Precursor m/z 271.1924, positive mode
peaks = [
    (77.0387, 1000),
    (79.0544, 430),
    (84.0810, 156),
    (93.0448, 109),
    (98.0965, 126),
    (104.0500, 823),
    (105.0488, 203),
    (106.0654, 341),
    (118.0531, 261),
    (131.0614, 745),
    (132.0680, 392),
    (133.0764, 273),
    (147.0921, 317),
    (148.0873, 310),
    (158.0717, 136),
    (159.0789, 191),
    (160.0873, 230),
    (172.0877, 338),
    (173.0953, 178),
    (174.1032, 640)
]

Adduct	[M+H]+
Formula	C16H22N4
Fragments	174.1032 C10H12N3+, 172.0877 C10H10N3+, 132.0680 C8H8N2+, 131.0614 C8H7N2+, 106.0654 C7H8N+, 104.0500 C7H6N+, 79.0544 C6H7+, 77.0387 C6H5+
Rdbe	8
Smiles	Cc1cc(C)c(C#N)c(N2CCN3CCCCC3C2)n1
Instrument	Bruker timsTOF Pro 2
Collision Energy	60 eV
Ccs	167.2
